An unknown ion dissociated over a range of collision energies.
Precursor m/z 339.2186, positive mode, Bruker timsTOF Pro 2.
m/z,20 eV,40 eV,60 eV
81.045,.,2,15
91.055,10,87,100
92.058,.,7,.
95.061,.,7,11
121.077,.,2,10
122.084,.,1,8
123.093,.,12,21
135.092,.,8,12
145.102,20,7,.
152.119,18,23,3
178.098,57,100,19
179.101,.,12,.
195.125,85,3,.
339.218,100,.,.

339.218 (C20H27N4O+) is most intense at low collision energy but is overtaken by 91.055 (C7H7+) at high collision energy.
{"adduct": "[M+H]+", "fragments": "195.125 C9H15N4O+; 178.098 C9H12N3O+; 152.119 C8H14N3+; 145.102 C11H13+; 135.092 C8H11N2+; 123.093 C7H11N2+; 121.077 C7H9N2+; 95.061 C5H7N2+", "formula": "C20H26N4O", "smiles": "O=C(NC(c1ccccc1)C1CCC1)N1CCCC(c2ncc[nH]2)C1"}
